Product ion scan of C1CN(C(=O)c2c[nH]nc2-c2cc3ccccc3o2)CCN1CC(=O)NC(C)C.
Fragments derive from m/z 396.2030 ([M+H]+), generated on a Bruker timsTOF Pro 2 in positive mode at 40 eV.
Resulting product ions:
> 30 %: 211.051 [C12H7N2O2+],212.061 | 5–30 %: 84.081 [C5H10N+],99.092 [C5H11N2+],123.047,150.069,186.163
CCS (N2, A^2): 201.7
